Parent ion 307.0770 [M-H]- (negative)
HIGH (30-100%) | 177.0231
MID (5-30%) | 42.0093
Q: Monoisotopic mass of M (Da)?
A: 308.0844
Q: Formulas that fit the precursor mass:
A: C15H12N6S (-0.5 ppm), C9H19F3N2O2S2 (+0.9 ppm), C11H15ClF2N4O2 (-2.9 ppm); 31 CHNOPSFCl formulas within 5 ppm
Q: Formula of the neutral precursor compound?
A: C15H12N6S
Q: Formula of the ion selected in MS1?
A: C15H11N6S-
Q: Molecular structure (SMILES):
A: c1cccc2[nH]c(CSc3nnnn3-c3ccccc3)nc12
Q: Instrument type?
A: Orbitrap ID-X
Q: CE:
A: 15% (normalized)
